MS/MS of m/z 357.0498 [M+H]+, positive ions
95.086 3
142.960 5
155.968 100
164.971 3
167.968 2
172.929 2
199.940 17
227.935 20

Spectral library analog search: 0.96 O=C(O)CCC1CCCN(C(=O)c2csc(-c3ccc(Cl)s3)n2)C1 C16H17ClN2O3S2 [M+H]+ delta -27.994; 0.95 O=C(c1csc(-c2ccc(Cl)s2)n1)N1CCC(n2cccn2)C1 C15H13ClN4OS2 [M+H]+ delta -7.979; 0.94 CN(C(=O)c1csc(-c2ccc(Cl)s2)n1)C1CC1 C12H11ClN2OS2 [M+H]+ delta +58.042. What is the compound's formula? C15H17ClN2O2S2. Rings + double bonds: 8. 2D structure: O=C(NC1CCC(CO)CC1)c1csc(-c2ccc(Cl)s2)n1. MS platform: Bruker timsTOF Pro 2. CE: 60 eV. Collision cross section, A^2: 189.1.
